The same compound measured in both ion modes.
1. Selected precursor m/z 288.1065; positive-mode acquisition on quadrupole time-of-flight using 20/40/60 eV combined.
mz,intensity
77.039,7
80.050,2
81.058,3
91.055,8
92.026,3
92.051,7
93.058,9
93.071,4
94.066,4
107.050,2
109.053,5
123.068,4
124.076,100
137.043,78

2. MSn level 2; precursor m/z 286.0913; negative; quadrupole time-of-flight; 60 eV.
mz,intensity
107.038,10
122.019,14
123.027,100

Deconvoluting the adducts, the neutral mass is 287.0992 from 288.1065 as [M+H]+; 287.0986 from 286.0913 as [M-H]-.
FORMULA	C16H17NO2S
FRAGMENTS	from the [M-H]- precursor, 123.027 C7H7S-; 122.019 C7H6S-; 107.038 C6H5NO-
SMILES	c1ccc(OC)cc1NC(=O)CSc1ccc(C)cc1
NAME	N-(3-methoxyphenyl)-2-[(4-methylphenyl)sulfanyl]acetamide
